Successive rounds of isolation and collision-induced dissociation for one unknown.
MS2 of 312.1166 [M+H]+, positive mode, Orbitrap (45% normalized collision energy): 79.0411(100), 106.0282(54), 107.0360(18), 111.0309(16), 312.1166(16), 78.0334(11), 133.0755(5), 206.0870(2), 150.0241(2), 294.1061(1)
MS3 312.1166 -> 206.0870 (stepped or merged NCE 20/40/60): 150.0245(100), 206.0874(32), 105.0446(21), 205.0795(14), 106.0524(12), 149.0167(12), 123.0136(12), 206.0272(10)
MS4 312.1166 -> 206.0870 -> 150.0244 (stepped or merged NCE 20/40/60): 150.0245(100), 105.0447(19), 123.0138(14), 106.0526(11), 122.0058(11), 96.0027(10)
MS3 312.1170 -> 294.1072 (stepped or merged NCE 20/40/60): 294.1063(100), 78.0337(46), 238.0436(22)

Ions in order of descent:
C17H18N3OS+ -(C6H4NO)-> C11H14N2S+ -(C4H8)-> C7H6N2S+
C17H18N3OS+ -(H2O)-> C17H16N3S+
Q: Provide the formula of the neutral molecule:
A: C17H17N3OS
Q: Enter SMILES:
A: CCC1CCc2c(sc(NC(=O)c3ccncc3)c2C#N)C1
